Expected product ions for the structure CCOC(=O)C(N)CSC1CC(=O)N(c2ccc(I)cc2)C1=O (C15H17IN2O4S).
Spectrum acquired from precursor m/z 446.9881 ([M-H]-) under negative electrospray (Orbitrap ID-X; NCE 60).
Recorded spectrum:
s >30%: [126.9040 [I-]]
m 5-30%: [41.9979 [CNO-] 58.9954 [C2H3S-] 64.0186 84.9745 [C3HOS-] 94.0290 113.0109 148.0028]
w <5%: [66.0342 76.0185 86.0240 [C3H4NO2-] 110.0240 120.9922 122.0238 140.0341]
